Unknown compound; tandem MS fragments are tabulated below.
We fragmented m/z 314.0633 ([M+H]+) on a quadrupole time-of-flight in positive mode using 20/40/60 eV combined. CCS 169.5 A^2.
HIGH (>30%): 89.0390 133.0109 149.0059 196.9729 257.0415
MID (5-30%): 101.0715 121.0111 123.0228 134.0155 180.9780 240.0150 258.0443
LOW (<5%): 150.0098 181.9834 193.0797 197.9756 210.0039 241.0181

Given [M+H]+, one obtains M = 314.0633 - 1.0073 = 313.0560 Da.
Candidate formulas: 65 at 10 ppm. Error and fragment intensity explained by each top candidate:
C10H9F2N7OS +0.9 ppm, 82%
C12H15N3O3S2 +1.7 ppm, 92%
C8H11F3N5O3P +2.8 ppm, 75%
Of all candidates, C12H15N3O3S2 explains the product ions best (+1.7 ppm, RDBE 7).
Annotated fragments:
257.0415 C10H13N2O2S2+, loss of C2H3NO
240.0150 C10H10NO2S2+, loss of C2H6N2O
196.9729 C8H5O2S2+, loss of C4H11N3O
180.9780 C8H5OS2+, loss of C4H11N3O2
133.0109 C8H5S+, loss of C4H11N3O3S
101.0715 C4H9N2O+, loss of C8H7NO2S2
All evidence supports C12H15N3O3S2 with the connectivity CNC(=O)NCCNS(=O)(=O)c1csc2ccccc12.
